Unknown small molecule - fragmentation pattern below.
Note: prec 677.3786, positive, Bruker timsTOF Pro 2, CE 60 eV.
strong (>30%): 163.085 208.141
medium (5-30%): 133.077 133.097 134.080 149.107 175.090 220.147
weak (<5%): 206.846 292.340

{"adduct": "[2M+H]+", "neutral_mass": "338.1855", "fragments": "163.085 C9H11N2O+; 149.107 C9H13N2+; 133.077 C8H9N2+", "formula": "C18H22N6O", "rdbe": "11", "smiles": "CCN1C(=O)CCC(CNc2cc(C#N)ccn2)C1c1cnn(C)c1"}
